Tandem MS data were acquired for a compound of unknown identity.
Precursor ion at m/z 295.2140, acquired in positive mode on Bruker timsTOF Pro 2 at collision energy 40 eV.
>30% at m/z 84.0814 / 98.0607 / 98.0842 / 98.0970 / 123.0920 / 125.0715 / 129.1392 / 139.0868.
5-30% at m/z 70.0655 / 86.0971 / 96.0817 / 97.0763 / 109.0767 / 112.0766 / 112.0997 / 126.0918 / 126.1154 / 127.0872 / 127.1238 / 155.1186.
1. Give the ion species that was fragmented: [M+H]+
2. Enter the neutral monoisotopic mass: 294.2056
3. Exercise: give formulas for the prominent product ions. 129.1392 C7H17N2+, 98.0970 C6H12N+, 98.0607 C5H8NO+
4. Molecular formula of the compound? C15H26N4O2
5. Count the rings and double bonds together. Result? 5
6. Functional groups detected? amide; tertiary amine; piperazine; pyrazole
7. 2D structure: CCC1CN(C)CCN1C(=O)COc1c(C)nn(C)c1C
